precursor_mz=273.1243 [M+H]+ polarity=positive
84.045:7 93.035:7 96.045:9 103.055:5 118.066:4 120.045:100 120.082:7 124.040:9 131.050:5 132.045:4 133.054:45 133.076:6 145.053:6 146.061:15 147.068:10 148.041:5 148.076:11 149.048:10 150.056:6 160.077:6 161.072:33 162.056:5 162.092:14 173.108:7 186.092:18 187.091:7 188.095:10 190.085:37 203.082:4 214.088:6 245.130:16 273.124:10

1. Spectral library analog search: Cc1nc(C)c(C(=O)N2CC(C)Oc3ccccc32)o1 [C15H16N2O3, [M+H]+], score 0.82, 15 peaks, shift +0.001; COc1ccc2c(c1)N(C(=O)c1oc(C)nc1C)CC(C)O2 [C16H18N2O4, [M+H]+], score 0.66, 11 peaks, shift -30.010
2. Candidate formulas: C15H16N2O3 (+3.4 ppm), C13H13FN6 (-5.7 ppm), C11H20F3O2P (+6.3 ppm), C15H16F4 (-6.6 ppm); 28 CHNOPSFCl formulas within 10 ppm
3. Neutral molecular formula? C15H16N2O3
4. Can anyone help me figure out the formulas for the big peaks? 161.072 C9H9N2O+, 133.054 C8H7NO+, 120.045 C7H6NO+
5. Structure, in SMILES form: Cc1nc(C)c(C(=O)N2c3ccccc3OCC2C)o1
6. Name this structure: 4-(2,4-dimethyl-1,3-oxazole-5-carbonyl)-3-methyl-3,4-dihydro-2H-1,4-benzoxazine
7. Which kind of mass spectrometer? Bruker timsTOF Pro 2
8. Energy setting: 40 eV
9. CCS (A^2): 162.8
